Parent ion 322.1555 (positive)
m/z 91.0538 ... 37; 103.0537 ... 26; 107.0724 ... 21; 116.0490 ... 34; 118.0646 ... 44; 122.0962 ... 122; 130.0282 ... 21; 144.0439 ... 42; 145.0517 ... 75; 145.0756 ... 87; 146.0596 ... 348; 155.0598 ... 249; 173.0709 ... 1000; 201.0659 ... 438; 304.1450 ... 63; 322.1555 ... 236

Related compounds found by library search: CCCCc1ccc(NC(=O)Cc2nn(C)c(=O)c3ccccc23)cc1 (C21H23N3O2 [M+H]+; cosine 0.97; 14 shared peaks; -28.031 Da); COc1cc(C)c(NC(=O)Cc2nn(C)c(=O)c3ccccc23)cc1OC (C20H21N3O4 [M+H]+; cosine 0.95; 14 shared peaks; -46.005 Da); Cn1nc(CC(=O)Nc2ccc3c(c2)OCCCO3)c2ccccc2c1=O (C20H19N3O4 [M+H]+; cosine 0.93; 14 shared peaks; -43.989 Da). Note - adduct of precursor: [M+H]+. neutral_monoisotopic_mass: 321.1477. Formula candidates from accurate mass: C10H21FN7O2P (+1.2 ppm), C13H25Cl2N5 (-1.5 ppm), C19H19N3O2 (+1.5 ppm), C17H24NO3P (-3.6 ppm); 19 CHNOPSFCl formulas within 5 ppm. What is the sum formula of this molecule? C19H19N3O2. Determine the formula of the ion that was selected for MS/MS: C19H20N3O2+. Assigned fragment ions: 201.0659 C11H9N2O2+; 173.0709 C10H9N2O+; 146.0596 C9H8NO+. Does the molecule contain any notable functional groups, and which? amide; benzene ring. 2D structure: Cc1ccc(NC(=O)Cc2nn(C)c(=O)c3ccccc23)c(C)c1. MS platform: Orbitrap ID-X. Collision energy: stepped or merged NCE 20/30/60.
